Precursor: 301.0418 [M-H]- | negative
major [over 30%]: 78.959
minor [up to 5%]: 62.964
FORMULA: C11H15N2O4PS
SMILES: CC(C)Cc1sc(N)nc1-c1ccc(P(=O)(O)O)o1
INSTRUMENT: Orbitrap ID-X
COLLISION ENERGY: NCE 60%
